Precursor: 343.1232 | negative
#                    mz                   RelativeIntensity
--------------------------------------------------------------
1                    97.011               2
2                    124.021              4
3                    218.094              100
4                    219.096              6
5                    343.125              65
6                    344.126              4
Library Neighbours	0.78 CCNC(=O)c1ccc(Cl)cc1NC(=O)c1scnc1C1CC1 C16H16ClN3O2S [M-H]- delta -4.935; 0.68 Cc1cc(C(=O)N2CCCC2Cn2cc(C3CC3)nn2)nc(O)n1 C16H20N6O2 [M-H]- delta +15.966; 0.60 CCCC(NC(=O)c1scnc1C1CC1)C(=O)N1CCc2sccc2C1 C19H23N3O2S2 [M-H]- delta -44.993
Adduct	[M-H]-
Candidate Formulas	C17H20N4O2S (-0.6 ppm), C10H23ClFN6O2P (+3.5 ppm), C14H19ClF2N6 (-6.7 ppm), C20H16N4O2 (+9.2 ppm); 69 CHNOPSFCl formulas within 10 ppm
Formula	C17H20N4O2S
Smiles	CN(C)Cc1ccc(C(N)=O)cc1NC(=O)c1scnc1C1CC1
Instrument	Bruker timsTOF Pro 2
Collision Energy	20 eV
Ccs	186.6
